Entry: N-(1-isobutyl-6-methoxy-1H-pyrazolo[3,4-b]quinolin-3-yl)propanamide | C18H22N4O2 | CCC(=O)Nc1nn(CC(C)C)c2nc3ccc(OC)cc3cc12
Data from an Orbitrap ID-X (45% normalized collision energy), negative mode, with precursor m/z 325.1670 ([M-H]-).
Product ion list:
+++ over 30%:
281.104 [C15H13N4O2-]
++ 5 to 30%:
212.070 [C11H8N4O-]; 213.078 [C11H9N4O-]; 239.057 [C12H7N4O2-]; 254.117; 266.129 [C16H16N3O-]; 269.142; 310.143 [C17H18N4O2-]
